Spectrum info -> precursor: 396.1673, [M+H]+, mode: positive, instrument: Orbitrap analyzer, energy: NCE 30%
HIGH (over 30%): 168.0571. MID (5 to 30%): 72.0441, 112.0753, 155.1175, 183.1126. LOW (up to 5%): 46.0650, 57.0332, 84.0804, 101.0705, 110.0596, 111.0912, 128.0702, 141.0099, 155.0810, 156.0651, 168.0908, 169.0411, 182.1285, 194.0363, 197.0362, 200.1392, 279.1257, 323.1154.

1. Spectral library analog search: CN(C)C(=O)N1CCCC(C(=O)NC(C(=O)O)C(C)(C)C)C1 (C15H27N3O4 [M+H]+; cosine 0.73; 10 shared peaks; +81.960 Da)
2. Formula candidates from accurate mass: C13H26F4N3O4P (+0.8 ppm), C17H22FN5O5 (-1.2 ppm), C19H26ClN3O4 (-2.9 ppm), C10H28ClFN7O4P (-3.2 ppm); 51 CHNOPSFCl formulas within 5 ppm
3. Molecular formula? C19H26ClN3O4
4. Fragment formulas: 183.1126 C9H15N2O2+; 168.0571 C9H11ClN+; 112.0753 C6H10NO+
5. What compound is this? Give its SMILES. CCC(NC(=O)C1CCN(C(=O)N(C)C)CC1)(C(=O)O)c1ccc(Cl)cc1
